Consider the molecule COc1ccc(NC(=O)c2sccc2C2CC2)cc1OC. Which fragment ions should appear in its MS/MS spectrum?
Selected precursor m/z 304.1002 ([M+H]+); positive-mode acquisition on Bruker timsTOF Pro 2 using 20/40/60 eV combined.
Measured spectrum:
77.039 [134] (C6H5+),
79.054 [261] (C6H7+),
97.011 [107] (C5H5S+),
123.027 [999] (C7H7S+),
125.022 [49],
125.042 [190] (C7H9S+),
125.060 [41] (C7H9O2+),
151.022 [444] (C8H7OS+),
152.071 [187] (C8H10NO2+),
180.102 [22],
304.101 [956] (C16H18NO3S+)
Collision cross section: 169.3
